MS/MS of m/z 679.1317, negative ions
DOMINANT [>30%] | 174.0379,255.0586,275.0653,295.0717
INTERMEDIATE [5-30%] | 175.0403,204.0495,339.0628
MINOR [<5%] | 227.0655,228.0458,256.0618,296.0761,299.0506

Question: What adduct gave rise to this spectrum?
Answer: [2M-H]-
Question: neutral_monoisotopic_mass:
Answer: 340.0693
Question: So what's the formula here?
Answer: C15H14F2N2O3S
Question: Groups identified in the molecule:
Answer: carboxylic acid, amide, pyridine, thiophene
Question: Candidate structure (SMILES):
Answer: Cc1nc(-c2cccs2)ccc1C(=O)NC(CC(F)F)C(=O)O
Question: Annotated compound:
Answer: 4,4-difluoro-2-{[2-methyl-6-(thiophen-2-yl)pyridin-3-yl]formamido}butanoic acid
Question: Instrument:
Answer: Bruker timsTOF Pro 2
Question: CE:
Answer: 60 eV
Question: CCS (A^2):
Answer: 245.6
